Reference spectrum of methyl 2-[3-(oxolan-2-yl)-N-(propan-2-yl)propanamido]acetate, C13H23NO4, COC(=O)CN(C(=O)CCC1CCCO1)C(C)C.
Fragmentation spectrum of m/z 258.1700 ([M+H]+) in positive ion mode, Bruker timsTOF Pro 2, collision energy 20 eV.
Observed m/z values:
30-100%: 127.0756 / 132.1021
5-30%: 258.1703 / 85.0281 / 81.0694
0-5%: 109.0648 / 90.0549
CCS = 158.0
